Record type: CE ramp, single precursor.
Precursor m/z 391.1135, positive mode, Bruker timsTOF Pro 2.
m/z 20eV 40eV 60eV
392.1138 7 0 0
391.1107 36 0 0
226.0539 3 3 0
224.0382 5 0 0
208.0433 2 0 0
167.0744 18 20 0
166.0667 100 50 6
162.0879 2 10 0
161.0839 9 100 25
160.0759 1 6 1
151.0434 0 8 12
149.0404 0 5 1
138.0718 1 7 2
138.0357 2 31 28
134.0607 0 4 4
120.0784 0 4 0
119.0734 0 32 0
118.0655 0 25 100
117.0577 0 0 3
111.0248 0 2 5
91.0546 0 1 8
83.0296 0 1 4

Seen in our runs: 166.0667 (C9H9FNO+) tops the low-energy scan, 118.0655 (C8H8N+) tops the high-energy scan.
adduct	[M+H]+
fragments	166.0667 C9H9FNO+, 161.0839 C10H11NO+, 138.0357 C7H5FNO+, 119.0734 C8H9N+, 118.0655 C8H8N+
formula	C19H19FN2O4S
smiles	CC(=O)N1CCc2cc(S(=O)(=O)N3CC(C)Oc4cc(F)ccc43)ccc21
